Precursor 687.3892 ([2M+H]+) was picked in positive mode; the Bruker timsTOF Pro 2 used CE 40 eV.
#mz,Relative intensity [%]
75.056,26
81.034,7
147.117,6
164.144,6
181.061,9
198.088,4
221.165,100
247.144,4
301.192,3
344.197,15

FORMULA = C19H25N3O3
RDBE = 9
GROUPS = amide; urea; benzene ring; furan
SMILES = Cc1ccccc1CC(C)(C)NC(=O)CNC(=O)NCc1ccco1
